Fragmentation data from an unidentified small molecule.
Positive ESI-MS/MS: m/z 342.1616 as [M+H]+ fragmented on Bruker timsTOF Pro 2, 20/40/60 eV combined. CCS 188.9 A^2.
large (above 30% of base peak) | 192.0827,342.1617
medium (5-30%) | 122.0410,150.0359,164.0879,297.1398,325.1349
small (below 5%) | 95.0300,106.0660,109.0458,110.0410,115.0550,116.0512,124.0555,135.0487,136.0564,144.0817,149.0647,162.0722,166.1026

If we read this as [M+H]+, the neutral should be 342.1616 - 1.0073 = 341.1543 Da.
Filtering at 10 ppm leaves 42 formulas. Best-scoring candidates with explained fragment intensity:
C19H20FN3O2 +1.1 ppm, 100%
C16H21F2N3O3 -2.3 ppm, 100%
C17H25FNO3P -3.8 ppm, 100%
C18H25ClFNO2 -4.3 ppm, 100%
C12H17F2N9O +5.6 ppm, 100%
On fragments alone C19H20FN3O2 and C16H21F2N3O3 are a draw. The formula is C19H20FN3O2 (+1.1 ppm, RDBE 11).
The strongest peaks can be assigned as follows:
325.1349 C19H18FN2O2+, loss of ammonia (H3N)
297.1398 C18H18FN2O+, loss of formamide (or NH3 + CO) (CH3NO)
192.0827 C11H11FNO+, loss of C8H10N2O
164.0879 C10H11FN+, loss of C9H10N2O2
150.0359 C8H5FNO+, loss of C11H16N2O
122.0410 C7H5FN+, loss of C12H16N2O2
Final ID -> c1(C(=O)Nc2ccc(CC(N)=O)cc2)ccc(N2CCCC2)c(F)c1 | C19H20FN3O2
